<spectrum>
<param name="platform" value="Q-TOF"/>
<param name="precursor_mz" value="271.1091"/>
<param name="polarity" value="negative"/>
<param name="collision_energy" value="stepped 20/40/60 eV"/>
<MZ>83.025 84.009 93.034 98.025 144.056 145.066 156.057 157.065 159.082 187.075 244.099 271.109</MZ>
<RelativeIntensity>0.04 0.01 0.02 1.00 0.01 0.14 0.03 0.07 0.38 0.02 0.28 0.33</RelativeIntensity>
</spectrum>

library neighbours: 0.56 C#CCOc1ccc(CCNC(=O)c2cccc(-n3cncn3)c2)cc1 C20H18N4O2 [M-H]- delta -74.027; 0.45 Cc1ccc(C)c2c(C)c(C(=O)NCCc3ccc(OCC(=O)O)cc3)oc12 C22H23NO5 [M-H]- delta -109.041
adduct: [M-H]-
formula: C15H16N2O3
fragments: 244.099 C14H14NO3-; 159.082 C11H11O-; 145.066 C10H9O-
rdbe: 9
groups: amide, phenol, benzene ring
smiles: c1cc(C(CC(=O)Nc2cnoc2)C2CC2)ccc1O
